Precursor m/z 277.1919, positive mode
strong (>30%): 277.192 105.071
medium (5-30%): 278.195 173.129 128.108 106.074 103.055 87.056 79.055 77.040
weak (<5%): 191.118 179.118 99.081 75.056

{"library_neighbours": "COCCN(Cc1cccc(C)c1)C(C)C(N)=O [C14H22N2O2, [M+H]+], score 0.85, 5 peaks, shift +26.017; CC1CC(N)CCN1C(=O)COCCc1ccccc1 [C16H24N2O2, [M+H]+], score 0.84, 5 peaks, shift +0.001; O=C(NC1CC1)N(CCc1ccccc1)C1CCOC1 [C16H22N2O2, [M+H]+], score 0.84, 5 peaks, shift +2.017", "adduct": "[M+H]+", "formula": "C16H24N2O2", "fragments": "173.129 C8H17N2O2+, 105.071 C8H9+, 103.055 C8H7+, 79.055 C6H7+, 77.040 C6H5+", "smiles": "CC(NC(=O)CNC(C)C1CCOC1)c1ccccc1", "instrument": "Bruker timsTOF Pro 2", "collision_energy": "20/40/60 eV combined", "ccs": "171.9"}
